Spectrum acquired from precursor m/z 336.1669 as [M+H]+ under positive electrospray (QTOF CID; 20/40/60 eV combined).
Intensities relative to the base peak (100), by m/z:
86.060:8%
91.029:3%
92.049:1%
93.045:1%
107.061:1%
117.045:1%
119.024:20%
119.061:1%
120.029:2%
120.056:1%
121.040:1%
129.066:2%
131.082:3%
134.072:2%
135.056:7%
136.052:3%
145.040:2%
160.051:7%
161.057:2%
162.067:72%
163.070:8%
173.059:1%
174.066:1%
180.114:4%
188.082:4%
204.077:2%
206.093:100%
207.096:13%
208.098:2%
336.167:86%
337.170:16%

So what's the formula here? C15H21N5O4. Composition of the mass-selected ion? C15H22N5O4+. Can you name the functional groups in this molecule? amide; urea; pyridine; morpholine. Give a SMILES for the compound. NC(=O)C1CN(C(=O)Nc2ccc(N3CCOCC3)nc2)CCO1. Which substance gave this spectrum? N4-[6-(morpholin-4-yl)pyridin-3-yl]morpholine-2,4-dicarboxamide.
